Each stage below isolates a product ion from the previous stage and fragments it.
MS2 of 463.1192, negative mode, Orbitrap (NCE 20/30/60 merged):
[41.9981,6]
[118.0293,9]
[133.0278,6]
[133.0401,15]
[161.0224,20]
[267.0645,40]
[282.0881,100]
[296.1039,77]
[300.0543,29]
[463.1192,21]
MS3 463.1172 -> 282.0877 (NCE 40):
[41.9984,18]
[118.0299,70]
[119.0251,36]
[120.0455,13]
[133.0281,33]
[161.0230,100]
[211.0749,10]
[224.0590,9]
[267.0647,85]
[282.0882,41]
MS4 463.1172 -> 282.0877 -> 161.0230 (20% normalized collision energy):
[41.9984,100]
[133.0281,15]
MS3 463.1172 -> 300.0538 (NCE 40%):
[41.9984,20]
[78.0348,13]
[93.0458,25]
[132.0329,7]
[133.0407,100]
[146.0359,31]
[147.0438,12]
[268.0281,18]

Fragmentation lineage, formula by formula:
C24H20ClN4O4- -(C9H8ClNO)-> C15H12N3O3- -(C8H9O)-> C7H3N3O2-
How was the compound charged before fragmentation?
[M-H]-
Identify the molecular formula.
C24H21ClN4O4
Report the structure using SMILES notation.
COc1ccc(Cn2c(=O)c3ncccc3n(CC(=O)NCc3ccccc3Cl)c2=O)cc1
